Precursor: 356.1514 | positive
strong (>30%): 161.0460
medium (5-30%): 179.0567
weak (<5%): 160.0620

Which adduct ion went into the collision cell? [M+H]+
Formulas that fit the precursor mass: C18H18FN5O2 (-0.9 ppm), C17H22FNO6 (+2.8 ppm), C21H25NS2 (+3.6 ppm), C15H19F2N5O3 (-4.1 ppm); 29 CHNOPSFCl formulas within 5 ppm
Which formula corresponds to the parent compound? C18H18FN5O2
Rings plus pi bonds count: 12
Class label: Phenylpropanoids and polyketides > Macrolactams
Present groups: lactam, benzene ring, pyrazole, pyrimidine, aryl fluoride
Putative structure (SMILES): C1NC(=O)c2cnn3ccc(nc23)NC(C)c2cc(F)ccc2OC1C
What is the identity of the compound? Repotrectinib
Which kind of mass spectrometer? Orbitrap ID-X
Collision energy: 60% (normalized)
